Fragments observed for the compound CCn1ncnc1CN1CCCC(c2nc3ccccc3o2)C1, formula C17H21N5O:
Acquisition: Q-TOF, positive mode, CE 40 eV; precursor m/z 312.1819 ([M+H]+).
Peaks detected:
#M/Z	rel. int.
215.118	1.00
146.061	0.77
172.077	0.35
186.092	0.22
96.082	0.12
Collision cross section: 169.7
